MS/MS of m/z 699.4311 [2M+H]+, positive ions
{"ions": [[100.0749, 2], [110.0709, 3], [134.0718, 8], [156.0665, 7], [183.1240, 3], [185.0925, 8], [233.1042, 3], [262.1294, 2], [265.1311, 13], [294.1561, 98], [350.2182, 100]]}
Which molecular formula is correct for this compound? C17H27N5O3. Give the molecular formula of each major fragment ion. 350.2182 C17H28N5O3+; 294.1561 C13H20N5O3+; 265.1311 C12H17N4O3+. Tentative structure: COC1CC(c2nc(C)n[nH]2)N(C(=O)C2CC(=O)N(C(C)(C)C)C2)C1. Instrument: Bruker timsTOF Pro 2. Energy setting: 20/40/60 eV combined. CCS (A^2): 256.0.
